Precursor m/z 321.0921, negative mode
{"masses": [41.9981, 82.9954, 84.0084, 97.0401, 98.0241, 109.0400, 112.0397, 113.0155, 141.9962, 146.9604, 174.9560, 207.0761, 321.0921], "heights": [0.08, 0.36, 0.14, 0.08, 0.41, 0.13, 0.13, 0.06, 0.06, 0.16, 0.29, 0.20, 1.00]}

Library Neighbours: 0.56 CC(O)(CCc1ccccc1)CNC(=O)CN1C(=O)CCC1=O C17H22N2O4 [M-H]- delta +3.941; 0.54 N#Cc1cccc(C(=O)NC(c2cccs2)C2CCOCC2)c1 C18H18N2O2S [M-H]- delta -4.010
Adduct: [M-H]-
Candidate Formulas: C15H18N2O4S (+2.0 ppm), C12H22ClF3O2S (+3.9 ppm), C11H22F3O3PS (+4.5 ppm); 36 CHNOPSFCl formulas within 5 ppm
Formula: C15H18N2O4S
Groups: amide; imide; thiophene
Smiles: O=C(CN1C(=O)CCC1=O)NC1(c2cccs2)CCOCC1
Instrument: Orbitrap ID-X
Collision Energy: NCE 20/45/60 merged
